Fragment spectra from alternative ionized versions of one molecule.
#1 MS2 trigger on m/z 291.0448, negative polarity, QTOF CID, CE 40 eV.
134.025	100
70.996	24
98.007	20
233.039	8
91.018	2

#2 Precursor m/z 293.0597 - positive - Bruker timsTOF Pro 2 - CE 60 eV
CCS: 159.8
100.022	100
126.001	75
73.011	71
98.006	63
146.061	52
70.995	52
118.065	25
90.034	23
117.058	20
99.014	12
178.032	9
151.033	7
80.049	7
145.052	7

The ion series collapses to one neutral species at 292.0521 from 291.0448 as [M-H]-; 292.0524 from 293.0597 as [M+H]+.
{"formula": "C13H12N2O4S", "fragments": "from the [M+H]+ precursor, 126.001 C5H4NOS+; 100.022 C4H6NS+; 99.014 C4H5NS+; 98.006 C4H4NS+; 90.034 C6H4N+", "smiles": "Cc1ncsc1C(=O)Nc1cccc(OCC(=O)O)c1", "name": "2-[3-(4-methyl-1,3-thiazole-5-amido)phenoxy]acetic acid"}
